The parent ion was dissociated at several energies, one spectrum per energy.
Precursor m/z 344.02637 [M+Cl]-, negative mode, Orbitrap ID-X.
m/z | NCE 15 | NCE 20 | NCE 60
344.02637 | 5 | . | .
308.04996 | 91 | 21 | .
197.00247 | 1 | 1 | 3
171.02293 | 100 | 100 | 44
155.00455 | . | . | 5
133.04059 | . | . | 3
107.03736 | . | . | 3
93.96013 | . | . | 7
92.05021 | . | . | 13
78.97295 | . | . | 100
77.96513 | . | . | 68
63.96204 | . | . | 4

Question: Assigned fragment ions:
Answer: 308.04996 C13H11FN3O3S-, 92.05021 C6H6N-, 78.97295 HNO2S-, 77.96513 NO2S-
Question: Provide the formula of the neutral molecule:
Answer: C13H12FN3O3S
Question: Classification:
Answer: Benzenesulfonamides
Question: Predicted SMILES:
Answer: Fc1ccc(NC(=O)Nc2ccc(S(N)(=O)=O)cc2)cc1
